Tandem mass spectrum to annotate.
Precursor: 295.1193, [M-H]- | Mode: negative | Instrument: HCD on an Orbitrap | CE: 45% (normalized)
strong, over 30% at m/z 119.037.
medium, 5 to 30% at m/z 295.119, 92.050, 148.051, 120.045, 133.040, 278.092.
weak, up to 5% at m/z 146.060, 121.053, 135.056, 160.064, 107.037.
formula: C16H16N4O2
smiles: c1cc(N=Nc2cc(C)c(O)cc2N)cc2c1NC(=O)CC2
